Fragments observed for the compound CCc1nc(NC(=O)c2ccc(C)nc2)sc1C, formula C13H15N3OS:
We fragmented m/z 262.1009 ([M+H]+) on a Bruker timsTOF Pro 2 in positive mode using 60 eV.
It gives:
94.0656:999[C6H8N+] 93.0577:633[C6H7N+] 92.0499:551[C6H6N+] 169.0435:540[C7H9N2OS+] 154.0199:399[C6H6N2OS+] 78.0343:385[C5H4N+] 126.0251:246[C5H6N2S+] 65.0391:189 119.0608:127[C7H7N2+] 141.0121:112[C5H5N2OS+] 84.9983:103 142.0325:82 141.0487:76[C6H9N2S+] 117.0452:71[C7H5N2+] 99.0270:62 67.0548:56 90.0340:55[C6H4N+] 77.0387:47[C6H5+] 203.0645:45 162.0667:44
CCS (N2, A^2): 162.1
